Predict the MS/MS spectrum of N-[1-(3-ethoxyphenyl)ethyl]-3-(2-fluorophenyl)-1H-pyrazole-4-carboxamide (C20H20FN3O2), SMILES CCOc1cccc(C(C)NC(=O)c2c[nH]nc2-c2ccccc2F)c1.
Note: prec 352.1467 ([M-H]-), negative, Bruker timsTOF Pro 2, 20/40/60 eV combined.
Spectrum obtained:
352.147 100 C20H19FN3O2-
332.142 12 C20H18N3O2-
303.102 4 C18H13N3O2-
184.052 8
183.044 20
168.033 15 C10H4N2O-
161.052 44 C9H6FN2-
160.033 6
141.046 7 C9H5N2-
140.038 4 C9H4N2-
140.027 6
139.031 3
132.039 3
112.033 4
CCS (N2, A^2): 186.7
